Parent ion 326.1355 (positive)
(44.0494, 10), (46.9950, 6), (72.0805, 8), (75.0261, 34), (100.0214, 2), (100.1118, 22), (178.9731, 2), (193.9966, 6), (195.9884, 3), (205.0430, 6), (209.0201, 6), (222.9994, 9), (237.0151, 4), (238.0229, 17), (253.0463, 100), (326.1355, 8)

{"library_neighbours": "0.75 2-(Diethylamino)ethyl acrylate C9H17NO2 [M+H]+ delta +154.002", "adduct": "[M+H]+", "candidate_formulas": "C15H23N3OS2 (-0.1 ppm), C14H25ClFNO2S (+1.1 ppm), C15H15N7O2 (-1.5 ppm), C14H19N3O6 (+2.6 ppm), C8H20FN9S2 (+4.6 ppm); 22 CHNOPSFCl formulas within 5 ppm", "formula": "C15H23N3OS2", "fragments": "253.0463 C11H13N2OS2+, 238.0229 C10H10N2OS2+, 100.1118 C6H14N+", "smiles": "CCN(CC)CCOc1nc(SC)nc2sc(C)c(C)c12", "instrument": "Orbitrap ID-X, MSn scans merged into one pseudo-MS2", "collision_energy": "NCE 20/30/40/60 merged"}
